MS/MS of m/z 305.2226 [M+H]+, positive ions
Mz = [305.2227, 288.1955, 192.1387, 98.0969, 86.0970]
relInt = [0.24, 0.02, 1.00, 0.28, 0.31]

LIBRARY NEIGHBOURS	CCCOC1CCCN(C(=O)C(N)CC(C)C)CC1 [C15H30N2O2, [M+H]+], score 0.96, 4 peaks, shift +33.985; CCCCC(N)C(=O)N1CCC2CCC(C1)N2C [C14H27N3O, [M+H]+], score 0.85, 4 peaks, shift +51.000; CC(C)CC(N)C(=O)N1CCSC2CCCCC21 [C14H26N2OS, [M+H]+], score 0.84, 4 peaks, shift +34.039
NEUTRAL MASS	304.2151
FORMULA	C18H28N2O2
FRAGMENTS	192.1387 C12H18NO+; 98.0969 C6H12N+; 86.0970 C5H12N+
SMILES	CC(C)CC(N)C(=O)N1CCC(COc2ccccc2)CC1
INSTRUMENT	Bruker timsTOF Pro 2
COLLISION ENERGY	stepped 20/40/60 eV
CCS	176.0
